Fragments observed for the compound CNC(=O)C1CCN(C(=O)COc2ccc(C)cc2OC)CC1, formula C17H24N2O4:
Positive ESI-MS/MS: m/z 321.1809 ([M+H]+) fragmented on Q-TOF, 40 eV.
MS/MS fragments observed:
151.076:36[C9H11O2+] 141.103:81[C7H13N2O+] 138.068:28[C8H10O2+] 136.052:100[C8H8O2+] 112.076:68[C6H10NO+] 86.060:28[C4H8NO+] 84.081:30[C5H10N+] 82.065:67[C5H8N+]
CCS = 177.9
